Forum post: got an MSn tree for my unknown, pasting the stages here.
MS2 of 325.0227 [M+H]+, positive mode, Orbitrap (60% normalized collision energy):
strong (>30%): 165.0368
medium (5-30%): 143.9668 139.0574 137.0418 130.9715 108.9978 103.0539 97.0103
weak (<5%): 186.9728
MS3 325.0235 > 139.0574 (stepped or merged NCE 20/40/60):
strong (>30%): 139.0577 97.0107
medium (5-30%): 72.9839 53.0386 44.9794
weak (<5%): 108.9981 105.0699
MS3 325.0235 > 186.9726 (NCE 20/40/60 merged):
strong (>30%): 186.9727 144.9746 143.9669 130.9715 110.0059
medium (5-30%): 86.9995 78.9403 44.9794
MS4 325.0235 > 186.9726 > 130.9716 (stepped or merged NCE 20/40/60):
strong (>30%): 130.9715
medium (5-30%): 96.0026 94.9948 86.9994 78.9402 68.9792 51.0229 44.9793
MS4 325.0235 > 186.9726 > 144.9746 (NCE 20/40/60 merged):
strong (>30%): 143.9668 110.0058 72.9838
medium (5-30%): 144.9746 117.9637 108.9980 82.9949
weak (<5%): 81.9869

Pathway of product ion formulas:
C14H14ClN2OS2+ -(C6H3ClN2OS)-> C8H11S+
C14H14ClN2OS2+ -(C8H10S)-> C6H4ClN2OS+ -(CN2O)-> C5H4ClS+
C14H14ClN2OS2+ -(C8H10S)-> C6H4ClN2OS+ -(CNO)-> C5H4ClNS+
From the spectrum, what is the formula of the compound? C14H13ClN2OS2. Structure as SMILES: s1cc(C(=O)NN=Cc2ccc(Cl)s2)c2c1CCCC2.
